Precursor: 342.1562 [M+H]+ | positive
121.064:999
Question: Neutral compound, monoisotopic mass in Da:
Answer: 341.1488
Question: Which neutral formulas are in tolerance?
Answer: C17H19N5O3 (+0.4 ppm), C13H23F3N3O2P (+2.7 ppm), C12H20ClN9O (+2.9 ppm), C14H25F2NO4S (+4.9 ppm); 23 CHNOPSFCl formulas within 5 ppm
Question: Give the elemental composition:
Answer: C17H19N5O3
Question: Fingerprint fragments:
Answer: 121.064 = methoxybenzyl
Question: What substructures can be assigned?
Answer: amide; methoxy; benzene ring
Question: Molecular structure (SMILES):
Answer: c1(C)cc(CNC(=O)c2nnn(Cc3ccc(OC)cc3)c2C)no1
Question: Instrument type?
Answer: Orbitrap ID-X
Question: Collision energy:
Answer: NCE 15%
